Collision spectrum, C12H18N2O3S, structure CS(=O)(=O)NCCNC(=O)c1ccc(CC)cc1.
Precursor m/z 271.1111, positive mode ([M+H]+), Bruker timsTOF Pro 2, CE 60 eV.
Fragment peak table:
77.039 999 C6H5+
79.055 936 C6H7+
90.047 22 C7H6+
103.054 708 C8H7+
105.070 475 C8H9+
133.067 196
